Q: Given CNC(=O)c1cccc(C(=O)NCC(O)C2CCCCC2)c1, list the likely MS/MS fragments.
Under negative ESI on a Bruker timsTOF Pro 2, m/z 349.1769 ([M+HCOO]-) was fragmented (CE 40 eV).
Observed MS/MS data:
Intense at m/z 134.0615 / 191.0823.
Moderate at m/z 303.1725 / 301.1560 / 177.0660.
Faint at m/z 189.0662 / 162.0559.
CCS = 186.8
